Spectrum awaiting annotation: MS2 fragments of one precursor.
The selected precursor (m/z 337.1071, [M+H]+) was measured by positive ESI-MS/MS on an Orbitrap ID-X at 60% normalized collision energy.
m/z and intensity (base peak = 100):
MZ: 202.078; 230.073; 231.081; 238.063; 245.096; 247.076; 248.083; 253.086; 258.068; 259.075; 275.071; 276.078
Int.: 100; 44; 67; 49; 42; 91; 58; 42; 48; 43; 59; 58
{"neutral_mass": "336.0998", "precursor_ion": "C20H17O5+", "fragments": "276.078 C18H12O3+; 275.071 C18H11O3+; 258.068 C18H10O2+; 248.083 C17H12O2+; 247.076 C17H11O2+; 238.063 C15H10O3+; 231.081 C17H11O+; 230.073 C17H10O+", "formula": "C20H16O5", "rdbe": "13", "class": "Angucyclines", "np_class": "Polyketides; Polycyclic aromatic polyketides", "groups": "ketone, alcohol, methoxy, benzene ring", "smiles": "c1ccc(OC)c2c1C(=O)c1c(ccc3c1C(=O)CC(C)(O)C3)C2=O", "name": "8-O-methyltetrangomycin", "main_genus": "Streptomyces"}
